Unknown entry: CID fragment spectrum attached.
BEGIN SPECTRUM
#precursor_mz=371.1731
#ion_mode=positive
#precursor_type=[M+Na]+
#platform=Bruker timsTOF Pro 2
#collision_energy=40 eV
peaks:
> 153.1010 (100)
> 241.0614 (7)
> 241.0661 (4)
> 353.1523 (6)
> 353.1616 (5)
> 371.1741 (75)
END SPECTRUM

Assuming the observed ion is [M+Na]+, M is 371.1731 - 22.9892 = 348.1839 Da.
At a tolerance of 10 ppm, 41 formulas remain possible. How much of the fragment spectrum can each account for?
C22H24N2O2 +0.3 ppm, 92%
C14H28N4O4S +2.2 ppm, 92%
C17H24F4N2O +4.0 ppm, 92%
C15H21FN8O +4.7 ppm, 92%
Product-ion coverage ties C14H28N4O4S with C22H24N2O2; formula assigned as C14H28N4O4S (+2.2 ppm, RDBE 3).
Assign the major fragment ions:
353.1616 C14H26N4NaO3S+, loss of water (H2O)
241.0614 C8H14N2NaO3S+, loss of C6H14N2O
153.1010 C6H14N2NaO+, loss of C8H14N2O3S
Likely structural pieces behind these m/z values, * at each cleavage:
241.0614 *C(=O)NCC1CCN(S(C)(=O)=O)CC1
153.1010 *N(CC)CC(=O)NCC
The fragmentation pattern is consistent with CCNC(=O)CN(CC)C(=O)NCC1CCN(S(C)(=O)=O)CC1, formula C14H28N4O4S.
